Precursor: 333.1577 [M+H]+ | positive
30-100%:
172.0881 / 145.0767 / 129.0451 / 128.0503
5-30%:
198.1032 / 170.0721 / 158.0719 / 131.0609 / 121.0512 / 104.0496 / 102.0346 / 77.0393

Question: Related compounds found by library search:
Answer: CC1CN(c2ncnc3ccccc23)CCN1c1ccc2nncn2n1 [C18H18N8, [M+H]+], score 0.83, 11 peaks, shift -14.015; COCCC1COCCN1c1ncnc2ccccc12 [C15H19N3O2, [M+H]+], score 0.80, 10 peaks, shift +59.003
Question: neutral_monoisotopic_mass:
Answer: 332.1498
Question: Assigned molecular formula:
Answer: C17H16N8
Question: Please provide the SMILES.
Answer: c1ccc2c(N3CCN(c4ccc5nncn5n4)CC3)ncnc2c1
Question: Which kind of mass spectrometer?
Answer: Bruker timsTOF Pro 2
Question: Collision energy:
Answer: 60 eV
Question: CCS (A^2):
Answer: 167.3
